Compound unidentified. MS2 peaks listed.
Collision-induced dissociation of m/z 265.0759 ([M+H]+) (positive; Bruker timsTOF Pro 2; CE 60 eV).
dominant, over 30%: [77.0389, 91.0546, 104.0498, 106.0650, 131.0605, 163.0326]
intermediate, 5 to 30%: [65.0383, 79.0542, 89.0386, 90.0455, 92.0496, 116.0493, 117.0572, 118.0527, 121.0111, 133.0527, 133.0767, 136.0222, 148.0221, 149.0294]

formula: C11H12N4O2S
smiles: COC(=O)CSc1nnnn1-c1cccc(C)c1
name: methyl 2-{[1-(3-methylphenyl)-1H-1,2,3,4-tetrazol-5-yl]sulfanyl}acetate
